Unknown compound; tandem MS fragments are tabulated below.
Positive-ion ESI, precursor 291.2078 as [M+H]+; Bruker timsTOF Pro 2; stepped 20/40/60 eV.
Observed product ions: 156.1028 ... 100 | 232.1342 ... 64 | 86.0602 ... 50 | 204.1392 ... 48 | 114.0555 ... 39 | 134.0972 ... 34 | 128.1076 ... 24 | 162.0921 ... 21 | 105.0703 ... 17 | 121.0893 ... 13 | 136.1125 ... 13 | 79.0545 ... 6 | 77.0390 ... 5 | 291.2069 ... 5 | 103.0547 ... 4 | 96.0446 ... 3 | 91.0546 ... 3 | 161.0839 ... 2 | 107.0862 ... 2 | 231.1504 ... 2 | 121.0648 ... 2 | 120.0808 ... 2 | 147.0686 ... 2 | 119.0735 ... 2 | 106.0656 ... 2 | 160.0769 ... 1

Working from [M+H]+: M = 291.2078 - 1.0073 = 290.2005 Da.
At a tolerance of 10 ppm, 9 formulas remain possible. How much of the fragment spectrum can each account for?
C14H27FN2O3 -0.2 ppm, 46%
C17H26N2O2 +3.8 ppm, 100%
C14H30N2O2S -7.8 ppm, 46%
The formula C17H26N2O2 best accounts for the observed fragments, at +3.8 ppm and RDBE 6.
Key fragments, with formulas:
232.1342 C14H18NO2+, loss of C3H9N
204.1392 C13H18NO+, loss of C4H9NO
162.0921 C10H12NO+, loss of C7H15NO
156.1028 C8H14NO2+, loss of C9H13N
134.0972 C9H12N+, loss of C8H15NO2
128.1076 C7H14NO+, loss of C10H13NO
114.0555 C5H8NO2+, loss of C12H19N
105.0703 C8H9+, loss of C9H18N2O2
86.0602 C4H8NO+, loss of C13H19NO
Best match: Cc1cc(C)cc(N(C)C(=O)CCCC(=O)NC(C)C)c1 [C17H26N2O2]
